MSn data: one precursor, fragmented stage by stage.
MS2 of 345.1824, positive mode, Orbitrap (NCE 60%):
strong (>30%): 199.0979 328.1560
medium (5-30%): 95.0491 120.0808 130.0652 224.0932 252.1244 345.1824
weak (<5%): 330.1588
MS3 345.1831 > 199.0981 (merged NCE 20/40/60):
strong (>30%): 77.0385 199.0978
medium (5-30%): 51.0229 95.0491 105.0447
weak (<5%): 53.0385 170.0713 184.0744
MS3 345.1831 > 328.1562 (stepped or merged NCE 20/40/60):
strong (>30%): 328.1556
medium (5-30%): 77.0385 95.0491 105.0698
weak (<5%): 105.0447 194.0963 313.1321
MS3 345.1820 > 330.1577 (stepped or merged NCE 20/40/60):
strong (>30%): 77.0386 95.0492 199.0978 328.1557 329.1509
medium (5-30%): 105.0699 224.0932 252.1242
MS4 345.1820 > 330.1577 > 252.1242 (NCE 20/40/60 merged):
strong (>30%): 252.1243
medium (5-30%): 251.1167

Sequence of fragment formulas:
C20H21N6+ -(H3N)-> C20H18N5+
C20H21N6+ -(CH3)-> C19H18N6+ -(C5H4N)-> C14H14N5+
Adduct: [M+H]+
Formula: C20H20N6
Smiles: Cc1ccc(Nc2nc(Nc3ccccc3)c3cnn(C)c3n2)cc1C
